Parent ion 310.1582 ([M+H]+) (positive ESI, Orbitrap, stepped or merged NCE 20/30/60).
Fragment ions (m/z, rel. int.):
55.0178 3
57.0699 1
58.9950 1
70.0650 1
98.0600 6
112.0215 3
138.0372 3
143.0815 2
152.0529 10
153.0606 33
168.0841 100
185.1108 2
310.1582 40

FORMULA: C15H23N3O2S
SMILES: CC(NC(=O)C1CCCC(=O)N1)c1nc(C(C)(C)C)cs1
